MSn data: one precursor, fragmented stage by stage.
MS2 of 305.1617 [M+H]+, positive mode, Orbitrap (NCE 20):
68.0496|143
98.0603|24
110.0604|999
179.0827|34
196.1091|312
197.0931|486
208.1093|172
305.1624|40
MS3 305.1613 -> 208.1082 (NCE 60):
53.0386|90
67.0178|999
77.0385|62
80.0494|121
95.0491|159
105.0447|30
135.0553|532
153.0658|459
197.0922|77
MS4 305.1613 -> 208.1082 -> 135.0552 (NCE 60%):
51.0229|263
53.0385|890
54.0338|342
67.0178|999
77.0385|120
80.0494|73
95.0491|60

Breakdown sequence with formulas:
C15H21N4O3+ -(C5H7NO)-> C10H14N3O2+ -(C3H7NO)-> C7H7N2O+
formula: C15H20N4O3
smiles: c1(C)onc(C)c1CNC(=O)c1n[nH]c2c1CC(C)OC2C
